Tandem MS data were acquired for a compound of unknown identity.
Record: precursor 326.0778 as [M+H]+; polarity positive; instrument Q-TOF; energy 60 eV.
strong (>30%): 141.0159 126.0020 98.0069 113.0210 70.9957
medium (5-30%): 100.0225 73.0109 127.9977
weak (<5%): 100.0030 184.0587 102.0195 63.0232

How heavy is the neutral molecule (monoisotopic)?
325.0697
Which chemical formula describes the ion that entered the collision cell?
C14H14F2N3O2S+
Predicted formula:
C14H13F2N3O2S
Propose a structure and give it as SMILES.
Cc1ncsc1C(=O)NCCNC(=O)c1ccc(F)cc1F
